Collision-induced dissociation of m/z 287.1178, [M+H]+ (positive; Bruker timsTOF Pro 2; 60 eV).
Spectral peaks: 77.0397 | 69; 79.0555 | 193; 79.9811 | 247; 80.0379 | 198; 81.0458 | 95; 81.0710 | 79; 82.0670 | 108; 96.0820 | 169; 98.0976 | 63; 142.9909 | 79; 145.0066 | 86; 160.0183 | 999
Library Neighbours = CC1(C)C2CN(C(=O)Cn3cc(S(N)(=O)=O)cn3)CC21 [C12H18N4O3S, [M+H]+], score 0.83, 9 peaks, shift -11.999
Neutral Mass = 286.1100
Candidate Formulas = C11H16ClFN6 (-1.3 ppm), C11H18N4O3S (+2.0 ppm), C8H19FN4O4S (-2.0 ppm), C10H20ClFN2O4 (+3.4 ppm), C12H11FN8 (+5.1 ppm); 32 CHNOPSFCl formulas within 10 ppm
Formula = C11H18N4O3S
Fragments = 160.0183 C4H6N3O2S+, 96.0820 C6H10N+, 80.0379 C4H4N2+, 79.9811 H2NO2S+, 79.0555 C6H7+
Rdbe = 5
Groups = amide, sulfonamide, pyrazole
Smiles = S(N)(=O)(=O)c1cnn(CC(=O)N2CCC2C(C)C)c1
